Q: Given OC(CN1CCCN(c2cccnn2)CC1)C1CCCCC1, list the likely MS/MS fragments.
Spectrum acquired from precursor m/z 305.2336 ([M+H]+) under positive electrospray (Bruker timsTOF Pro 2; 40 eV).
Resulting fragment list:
m/z (Th) | I | Annotation
162.103 | 30 | C9H12N3+
152.119 | 5 | C8H14N3+
148.087 | 3 | C8H10N3+
136.087 | 100 | C7H10N3+
134.072 | 11 | C7H8N3+
122.072 | 4 | C6H8N3+
108.056 | 28 | C5H6N3+
95.060 | 3 | C5H7N2+
72.081 | 3 | C4H10N+
